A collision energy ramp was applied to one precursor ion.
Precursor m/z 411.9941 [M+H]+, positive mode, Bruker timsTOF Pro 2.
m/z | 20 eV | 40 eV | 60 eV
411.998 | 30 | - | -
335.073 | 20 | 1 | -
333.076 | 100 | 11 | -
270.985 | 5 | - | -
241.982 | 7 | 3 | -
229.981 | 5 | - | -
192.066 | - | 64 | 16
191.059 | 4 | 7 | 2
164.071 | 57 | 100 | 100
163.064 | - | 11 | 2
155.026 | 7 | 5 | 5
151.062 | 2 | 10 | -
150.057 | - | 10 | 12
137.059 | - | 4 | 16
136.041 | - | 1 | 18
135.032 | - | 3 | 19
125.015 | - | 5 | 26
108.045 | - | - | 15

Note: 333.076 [C17H16ClNO4+] is the top peak at low CE, replaced by 164.071 [C9H10NO2+] once the energy is high.
{"fragments": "333.076 C17H16ClNO4+; 192.066 C10H10NO3+; 164.071 C9H10NO2+; 163.064 C9H9NO2+; 151.062 C8H9NO2+; 150.057 C8H8NO2+; 137.059 C8H9O2+; 125.015 C7H6Cl+", "formula": "C17H15BrClNO4", "smiles": "c1c(NC(=O)COc2ccc(Cl)c(C)c2)c(Br)cc2c1OCCO2", "name": "N-(7-bromo-2,3-dihydro-1,4-benzodioxin-6-yl)-2-(4-chloro-3-methylphenoxy)acetamide"}
